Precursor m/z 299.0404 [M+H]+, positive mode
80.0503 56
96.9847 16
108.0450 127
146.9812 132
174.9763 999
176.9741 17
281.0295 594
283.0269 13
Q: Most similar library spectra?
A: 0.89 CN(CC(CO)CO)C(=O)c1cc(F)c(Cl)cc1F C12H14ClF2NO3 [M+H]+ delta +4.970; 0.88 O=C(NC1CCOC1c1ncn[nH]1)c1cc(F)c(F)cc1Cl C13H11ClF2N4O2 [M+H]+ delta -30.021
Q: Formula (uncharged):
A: C13H9ClF2N2O2
Q: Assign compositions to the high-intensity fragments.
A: 281.0295 C13H8ClF2N2O+, 174.9763 C7H2ClF2O+, 146.9812 C6H2ClF2+
Q: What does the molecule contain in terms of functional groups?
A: amide; methoxy; benzene ring; pyridine; aryl fluoride; aryl chloride
Q: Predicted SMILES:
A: COc1ccncc1NC(=O)c1ccc(F)c(Cl)c1F
Q: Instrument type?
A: Bruker timsTOF Pro 2
Q: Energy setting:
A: 40 eV
